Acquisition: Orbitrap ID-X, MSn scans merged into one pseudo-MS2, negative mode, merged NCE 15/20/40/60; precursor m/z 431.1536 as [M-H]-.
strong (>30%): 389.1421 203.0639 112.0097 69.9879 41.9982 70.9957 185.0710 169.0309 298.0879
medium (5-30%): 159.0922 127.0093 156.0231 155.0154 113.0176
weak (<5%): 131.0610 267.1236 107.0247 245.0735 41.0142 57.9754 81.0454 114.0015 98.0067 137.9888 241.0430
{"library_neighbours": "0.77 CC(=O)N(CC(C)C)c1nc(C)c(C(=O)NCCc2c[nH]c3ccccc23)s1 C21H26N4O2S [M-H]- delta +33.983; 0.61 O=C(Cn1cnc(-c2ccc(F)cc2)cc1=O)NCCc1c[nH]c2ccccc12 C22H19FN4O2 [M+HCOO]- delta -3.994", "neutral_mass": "432.1620", "formula": "C24H24N4O2S", "fragments": "389.1421 C22H21N4OS-, 203.0639 C11H11N2S-, 185.0710 C11H9N2O-, 159.0922 C10H11N2-, 113.0176 C4H5N2S-, 112.0097 C4H4N2S-, 41.9982 CNO-", "smiles": "CC(=O)N(Cc1ccccc1)c1nc(C)c(C(=O)NCCc2c[nH]c3ccccc23)s1", "name": "2-[acetyl(benzyl)amino]-N-[2-(1H-indol-3-yl)ethyl]-4-methyl-1,3-thiazole-5-carboxamide"}
